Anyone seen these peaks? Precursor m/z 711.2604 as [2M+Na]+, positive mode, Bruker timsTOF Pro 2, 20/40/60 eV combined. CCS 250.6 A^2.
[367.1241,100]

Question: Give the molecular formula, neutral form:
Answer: C16H19F3N2O3
